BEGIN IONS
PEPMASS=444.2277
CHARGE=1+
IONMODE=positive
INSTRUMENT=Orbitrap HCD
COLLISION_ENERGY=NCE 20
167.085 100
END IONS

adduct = [M+H]+
formula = C27H29N3O3
groups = lactam, urea, benzene ring
smiles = CCOc1ccc(N2CC(CNC(=O)NC(c3ccccc3)c3ccccc3)CC2=O)cc1
